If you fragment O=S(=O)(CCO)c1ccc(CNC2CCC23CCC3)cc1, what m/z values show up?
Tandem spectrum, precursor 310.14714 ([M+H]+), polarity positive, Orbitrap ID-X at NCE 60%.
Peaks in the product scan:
41.03845(4) = C3H5+
53.03834(4) = C4H5+
55.05399(41) = C4H7+
65.03828(7) = C5H5+
67.05389(100) = C5H7+
80.06169(3) = C6H8+
89.03823(3) = C7H5+
91.05385(10) = C7H7+
93.06952(11) = C7H9+
95.04877(4)
95.08516(12) = C7H11+
107.04874(9)
